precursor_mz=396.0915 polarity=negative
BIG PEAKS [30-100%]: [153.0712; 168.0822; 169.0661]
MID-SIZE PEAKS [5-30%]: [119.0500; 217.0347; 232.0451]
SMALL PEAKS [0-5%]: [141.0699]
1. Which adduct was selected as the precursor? [M-H]-
2. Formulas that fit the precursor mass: C21H19NO5S (+1.0 ppm), C9H26Cl2N7O2PS (+1.1 ppm), C13H23F4NO4S2 (-4.2 ppm), C12H19N3O12 (+4.8 ppm), C17H12F5N5O (+6.5 ppm); 170 CHNOPSFCl formulas within 10 ppm
3. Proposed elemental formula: C21H19NO5S
4. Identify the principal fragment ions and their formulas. 232.0451 C12H10NO2S-, 153.0712 C12H9-, 119.0500 C8H7O-
5. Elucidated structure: O=C(O)C(Cc1ccc(O)cc1)NS(=O)(=O)c1ccc(-c2ccccc2)cc1
6. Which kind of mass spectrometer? Bruker timsTOF Pro 2
7. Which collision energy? 60 eV
8. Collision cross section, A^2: 199.2
